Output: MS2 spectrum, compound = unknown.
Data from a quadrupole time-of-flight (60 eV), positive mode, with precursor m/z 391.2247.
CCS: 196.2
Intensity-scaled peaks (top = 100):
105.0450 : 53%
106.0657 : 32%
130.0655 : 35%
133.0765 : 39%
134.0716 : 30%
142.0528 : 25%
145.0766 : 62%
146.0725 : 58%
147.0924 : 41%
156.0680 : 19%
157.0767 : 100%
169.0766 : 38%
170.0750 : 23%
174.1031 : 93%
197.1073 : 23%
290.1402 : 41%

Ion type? [M+H]+
Top-ranked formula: C22H26N6O
Which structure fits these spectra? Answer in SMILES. Cc1nc(C(=O)N(C)C)nc(N2CCC(Nc3ccnc4ccccc34)C2)c1C
